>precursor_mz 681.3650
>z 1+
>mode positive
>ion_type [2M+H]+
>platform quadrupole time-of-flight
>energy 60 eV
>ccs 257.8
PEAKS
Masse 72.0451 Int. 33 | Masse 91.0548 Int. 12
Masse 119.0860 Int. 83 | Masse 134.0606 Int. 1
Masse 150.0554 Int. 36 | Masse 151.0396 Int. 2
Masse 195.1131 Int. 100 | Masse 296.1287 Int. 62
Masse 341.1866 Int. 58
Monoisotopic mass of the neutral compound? 340.1787. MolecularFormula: C20H24N2O3. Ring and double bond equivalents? 10. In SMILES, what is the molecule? COc1cc(C(=O)N(C)C)ccc1NC(=O)C(C)(C)c1ccccc1.
